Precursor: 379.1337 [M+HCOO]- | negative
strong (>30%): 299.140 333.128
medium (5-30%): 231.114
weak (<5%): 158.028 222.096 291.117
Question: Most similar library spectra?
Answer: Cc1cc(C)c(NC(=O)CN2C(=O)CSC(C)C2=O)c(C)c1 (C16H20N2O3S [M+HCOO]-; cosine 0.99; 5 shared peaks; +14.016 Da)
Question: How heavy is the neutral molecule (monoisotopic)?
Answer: 334.1351
Question: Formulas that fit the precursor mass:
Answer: C17H22N2O3S (+1.1 ppm), C12H17F3N6O2 (-3.0 ppm), C11H23N6O2PS (+4.2 ppm); 32 CHNOPSFCl formulas within 5 ppm
Question: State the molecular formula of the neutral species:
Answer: C17H22N2O3S
Question: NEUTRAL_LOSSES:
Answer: CH2O2 (formic acid from the adduct) to 333.128
Question: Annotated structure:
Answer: CCCCc1ccc(NC(=O)CN2C(=O)CSC(C)C2=O)cc1
Question: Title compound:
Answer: N-(4-butylphenyl)-2-(2-methyl-3,5-dioxothiomorpholin-4-yl)acetamide
Question: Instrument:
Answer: Orbitrap ID-X
Question: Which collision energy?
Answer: NCE 20%
